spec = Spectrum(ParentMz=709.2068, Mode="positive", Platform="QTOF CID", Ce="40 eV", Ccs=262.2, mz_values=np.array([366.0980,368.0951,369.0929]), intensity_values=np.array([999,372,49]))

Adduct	[2M+Na]+
Formula	C18H18ClN3O2
Fragments	366.0980 C18H18ClN3NaO2+
Rdbe	11
